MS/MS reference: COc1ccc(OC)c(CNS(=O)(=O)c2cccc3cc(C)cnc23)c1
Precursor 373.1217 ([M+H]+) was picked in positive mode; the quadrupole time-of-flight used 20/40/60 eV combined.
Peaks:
Large (over 30%)	121.0656, 151.0764
Medium (5 to 30%)	77.0399, 91.0553, 123.0814, 373.1232
Small (up to 5%)	78.0470, 106.0420
